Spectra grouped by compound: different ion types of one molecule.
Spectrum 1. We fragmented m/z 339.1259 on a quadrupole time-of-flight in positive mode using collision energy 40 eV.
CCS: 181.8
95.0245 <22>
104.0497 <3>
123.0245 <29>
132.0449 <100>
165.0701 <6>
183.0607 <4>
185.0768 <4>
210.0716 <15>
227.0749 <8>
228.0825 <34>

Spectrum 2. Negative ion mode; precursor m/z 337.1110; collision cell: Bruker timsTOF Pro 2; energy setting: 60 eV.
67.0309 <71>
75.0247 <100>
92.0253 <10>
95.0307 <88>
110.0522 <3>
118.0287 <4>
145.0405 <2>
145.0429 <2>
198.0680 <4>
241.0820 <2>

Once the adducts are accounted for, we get 338.1186 from 339.1259 as [M+H]+; 338.1183 from 337.1110 as [M-H]-.
Formula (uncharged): C18H15FN4O2
What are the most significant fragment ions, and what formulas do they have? from the [M-H]- precursor, 118.0287 C7H4NO-; 95.0307 C6H4F-; 92.0253 C4H2N3-
Compound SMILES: O=C(NCc1cccc(NC(=O)c2cccc(F)c2)c1)c1cn[nH]c1
